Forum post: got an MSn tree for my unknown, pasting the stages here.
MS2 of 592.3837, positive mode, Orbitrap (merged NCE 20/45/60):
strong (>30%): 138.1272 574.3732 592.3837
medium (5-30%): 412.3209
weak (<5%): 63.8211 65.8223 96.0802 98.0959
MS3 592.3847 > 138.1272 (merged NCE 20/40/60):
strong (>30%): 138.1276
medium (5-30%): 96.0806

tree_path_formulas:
C33H54NO8+ -(C24H38O8)-> C9H16N+
1. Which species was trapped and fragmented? [M+H]+
2. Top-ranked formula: C33H53NO8
3. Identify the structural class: Lipids and lipid-like molecules > Steroids and steroid derivatives
4. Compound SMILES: CC1CCC2N(C1)CC1C3CC4C(CC(=O)C5CC(OC6OC(CO)C(O)C(O)C6O)CCC54C)C3CCC1C2(C)O
5. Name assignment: Imperialine 3-beta-D-glucoside
6. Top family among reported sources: Liliaceae
